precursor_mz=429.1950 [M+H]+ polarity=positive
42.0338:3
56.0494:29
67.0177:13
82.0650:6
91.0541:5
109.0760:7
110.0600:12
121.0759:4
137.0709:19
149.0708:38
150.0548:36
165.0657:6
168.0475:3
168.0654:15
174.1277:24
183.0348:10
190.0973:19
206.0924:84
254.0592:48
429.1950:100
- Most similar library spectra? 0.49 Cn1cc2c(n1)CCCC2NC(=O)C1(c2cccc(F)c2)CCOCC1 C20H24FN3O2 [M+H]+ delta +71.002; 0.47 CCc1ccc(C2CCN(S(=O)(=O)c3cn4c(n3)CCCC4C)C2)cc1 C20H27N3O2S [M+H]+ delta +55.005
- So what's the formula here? C22H28N4O3S
- What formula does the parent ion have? C22H29N4O3S+
- Fragmentation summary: 254.0592 C10H12N3O3S+; 190.0973 C10H12N3O+; 183.0348 C8H9NO2S+; 174.1277 C12H16N+; 91.0541 C7H7+; 82.0650 C5H8N+; 56.0494 C3H6N+; 42.0338 C2H4N+
- Telltale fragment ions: 91.0541 = benzyl/tropylium
- Functional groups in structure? sulfonamide, benzene ring, piperidine
- Write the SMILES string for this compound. c1cccc(CC2CCN(S(=O)(=O)c3c(-c4nnc(C)o4)c(C)n(C)c3C)CC2)c1
- Instrument: Orbitrap ID-X, MSn scans merged into one pseudo-MS2
- Energy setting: merged NCE 20/40/45/60
